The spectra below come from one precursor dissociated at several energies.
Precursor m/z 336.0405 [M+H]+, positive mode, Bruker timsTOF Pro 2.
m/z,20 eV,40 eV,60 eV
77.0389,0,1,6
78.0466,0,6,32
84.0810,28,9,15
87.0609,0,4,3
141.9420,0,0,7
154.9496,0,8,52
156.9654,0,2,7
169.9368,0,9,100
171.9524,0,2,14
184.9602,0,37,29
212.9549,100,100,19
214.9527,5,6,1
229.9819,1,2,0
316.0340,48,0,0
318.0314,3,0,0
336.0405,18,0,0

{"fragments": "316.0340 C13H16BrFNO2+, 212.9549 C8H6BrO2+, 184.9602 C7H6BrO+, 154.9496 C6H4Br+, 84.0810 C5H10N+, 78.0466 C6H6+", "formula": "C13H16BrF2NO2", "smiles": "C(=O)(NCCCC(C)(F)F)c1cc(OC)ccc1Br"}
